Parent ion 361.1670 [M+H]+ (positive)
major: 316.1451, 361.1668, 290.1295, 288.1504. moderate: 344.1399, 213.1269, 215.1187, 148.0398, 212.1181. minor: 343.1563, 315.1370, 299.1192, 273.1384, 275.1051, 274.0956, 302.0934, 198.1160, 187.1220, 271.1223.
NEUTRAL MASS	360.1586
FORMULA	C21H20N4O2
FRAGMENTS	344.1399 C21H18N3O2+; 316.1451 C20H18N3O+; 290.1295 C18H16N3O+; 288.1504 C19H18N3+; 148.0398 C8H6NO2+
NAME	N1-(4-{5H,6H,7H,8H-imidazo[1,2-a]pyridin-2-yl}phenyl)benzene-1,3-dicarboxamide
SMILES	c1ccc(C(=O)Nc2ccc(-c3cn4c(n3)CCCC4)cc2)cc1C(N)=O
INSTRUMENT	Bruker timsTOF Pro 2
COLLISION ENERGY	40 eV
CCS	189.9
